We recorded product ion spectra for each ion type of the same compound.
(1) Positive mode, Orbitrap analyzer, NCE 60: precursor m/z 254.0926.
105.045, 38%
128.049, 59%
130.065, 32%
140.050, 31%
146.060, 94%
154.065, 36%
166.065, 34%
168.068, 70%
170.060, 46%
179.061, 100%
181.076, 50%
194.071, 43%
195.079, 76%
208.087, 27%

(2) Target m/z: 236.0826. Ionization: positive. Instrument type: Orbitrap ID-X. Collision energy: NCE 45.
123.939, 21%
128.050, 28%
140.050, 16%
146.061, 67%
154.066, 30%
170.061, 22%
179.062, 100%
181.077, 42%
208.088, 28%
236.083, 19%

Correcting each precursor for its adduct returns 253.0853 from 254.0926 as [M+H]+; 253.0859 from 236.0826 as [M+H-H2O]+.
{"formula": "C14H11N3O2", "fragments": "from the [M+H-H2O]+ precursor, 208.088 C13H10N3+; 179.062 C12H7N2+", "smiles": "Cn1nc(C(=O)O)c2c(-c3ccccc3)ccnc21"}
